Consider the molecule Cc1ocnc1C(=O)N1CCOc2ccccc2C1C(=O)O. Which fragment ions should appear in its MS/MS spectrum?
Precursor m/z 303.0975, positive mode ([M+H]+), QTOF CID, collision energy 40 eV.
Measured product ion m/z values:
faint [<5%] at m/z 133.029 [C8H5O2+].
moderate [5-30%] at m/z 109.040 [C5H5N2O+], 148.076 [C9H10NO+].
intense [>30%] at m/z 110.025 [C5H4NO2+], 153.067 [C7H9N2O2+].
CCS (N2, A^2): 162.6
